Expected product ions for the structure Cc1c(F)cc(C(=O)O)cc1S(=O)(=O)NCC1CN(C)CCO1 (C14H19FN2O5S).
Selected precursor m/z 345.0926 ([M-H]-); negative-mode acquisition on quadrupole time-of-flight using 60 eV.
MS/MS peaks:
[63.9635,96] "O2S-", [64.9713,53] "HO2S-", [77.0396,4], [81.0470,2], [124.0338,2] "C7H5FO-", [125.0403,7] "C7H6FO-", [130.0204,100] "C4H6N2OS-", [140.0263,3], [154.9965,10], [160.0304,42], [171.9980,2], [175.0556,35], [193.0658,44]
CCS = 175.3
